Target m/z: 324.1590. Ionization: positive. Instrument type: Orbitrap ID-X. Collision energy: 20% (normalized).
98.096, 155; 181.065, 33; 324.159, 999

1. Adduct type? [M+H]+
2. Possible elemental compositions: C10H19F2N7O3 (-0.1 ppm), C18H23F2NS (-0.6 ppm), C20H21NO3 (-1.3 ppm); 19 CHNOPSFCl formulas within 5 ppm
3. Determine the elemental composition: C20H21NO3
4. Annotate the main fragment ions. 181.065 C13H9O+, 98.096 C6H12N+
5. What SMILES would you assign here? C1CC(OC(=O)C2c3ccccc3Oc3ccccc32)CCN1C
